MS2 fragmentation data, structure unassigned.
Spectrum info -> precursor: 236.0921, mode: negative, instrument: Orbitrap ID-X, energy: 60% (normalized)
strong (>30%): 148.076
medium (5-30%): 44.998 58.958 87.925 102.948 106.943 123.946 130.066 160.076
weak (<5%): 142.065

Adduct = [M-H]-
Precursor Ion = C12H14NO4-
Formula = C12H15NO4
Groups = carboxylic acid; methoxy; pyridine
Smiles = c1(C2(OC)CCOCC2)ccc(C(=O)O)cn1
